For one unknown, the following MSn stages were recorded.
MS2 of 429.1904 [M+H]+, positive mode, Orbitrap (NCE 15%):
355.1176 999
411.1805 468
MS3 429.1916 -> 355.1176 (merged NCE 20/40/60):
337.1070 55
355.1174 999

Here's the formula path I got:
C24H29O7+ -(C4H10O)-> C20H19O6+
Which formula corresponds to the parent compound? C24H28O7
Which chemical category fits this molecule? Organoheterocyclic compounds > Benzopyrans > 1-benzopyrans
Propose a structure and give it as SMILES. COc1c(O)cc2oc3cc(O)c(CC=C(C)C)c(O)c3c(=O)c2c1CCC(C)(C)O
Q: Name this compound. Garcinone d
